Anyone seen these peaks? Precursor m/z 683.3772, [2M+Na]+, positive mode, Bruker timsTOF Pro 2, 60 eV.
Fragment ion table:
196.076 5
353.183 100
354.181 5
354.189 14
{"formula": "C19H26N2O3", "fragments": "353.183 C19H26N2NaO3+, 196.076 C13H10NO+", "smiles": "CC(NC(=O)COC1CCCCC1)c1ccc2c(c1)CCC(=O)N2"}
